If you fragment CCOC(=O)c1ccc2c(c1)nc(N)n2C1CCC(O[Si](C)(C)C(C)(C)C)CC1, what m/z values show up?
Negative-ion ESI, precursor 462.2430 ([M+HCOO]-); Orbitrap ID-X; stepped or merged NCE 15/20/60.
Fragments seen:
[44.9976 : 0.320 CHO2-; 131.0890 : 0.947 C6H15OSi-; 141.0106 : 0.111; 176.0459 : 0.102 C8H6N3O2-; 204.0769 : 0.824 C10H10N3O2-; 284.1399 : 0.037 C16H18N3O2-; 342.0639 : 0.050; 416.2372 : 1.000 C22H34N3O3Si-]
